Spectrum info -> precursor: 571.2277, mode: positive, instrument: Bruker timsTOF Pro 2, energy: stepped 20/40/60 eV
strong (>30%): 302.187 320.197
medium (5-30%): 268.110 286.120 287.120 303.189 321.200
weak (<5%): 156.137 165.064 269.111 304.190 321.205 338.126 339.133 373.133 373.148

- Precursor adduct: [2M+H]+
- What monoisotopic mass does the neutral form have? 285.1113
- Formula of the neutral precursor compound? C15H15N3O3
- Best-matching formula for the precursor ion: C30H31N6O6+
- Product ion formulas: 286.120 C15H16N3O3+, 268.110 C15H14N3O2+
- Structure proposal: Cc1cccc(C2CC2C(=O)Nc2cc(C(=O)O)[nH]n2)c1
